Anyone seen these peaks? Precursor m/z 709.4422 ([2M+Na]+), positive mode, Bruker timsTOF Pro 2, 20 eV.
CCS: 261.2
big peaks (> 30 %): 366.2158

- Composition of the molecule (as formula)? C20H29N3O2
- Which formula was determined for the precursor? C40H58N6NaO4+
- Which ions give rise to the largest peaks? 366.2158 C20H29N3NaO2+
